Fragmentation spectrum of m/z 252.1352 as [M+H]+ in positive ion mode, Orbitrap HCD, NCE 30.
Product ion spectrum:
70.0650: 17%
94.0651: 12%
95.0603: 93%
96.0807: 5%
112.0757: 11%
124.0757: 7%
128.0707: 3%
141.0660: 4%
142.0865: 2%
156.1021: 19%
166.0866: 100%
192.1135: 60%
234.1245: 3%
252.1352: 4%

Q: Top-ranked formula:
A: C12H17N3O3
Q: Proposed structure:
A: CC(C(=O)N1CCCC1CC(=O)O)n1cccn1
